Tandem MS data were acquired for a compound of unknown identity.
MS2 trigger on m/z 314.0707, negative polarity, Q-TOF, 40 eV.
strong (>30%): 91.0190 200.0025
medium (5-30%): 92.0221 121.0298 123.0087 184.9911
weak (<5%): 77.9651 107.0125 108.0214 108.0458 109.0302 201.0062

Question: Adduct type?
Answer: [M-H]-
Question: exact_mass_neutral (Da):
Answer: 315.0777
Question: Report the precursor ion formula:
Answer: C13H16NO6S-
Question: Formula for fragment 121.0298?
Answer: C7H5O2-
Question: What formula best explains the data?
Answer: C13H17NO6S
Question: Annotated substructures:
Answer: carboxylic acid, sulfonamide, benzene ring
Question: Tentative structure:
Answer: CC(C)CC(NS(=O)(=O)c1cccc2c1OCO2)C(=O)O
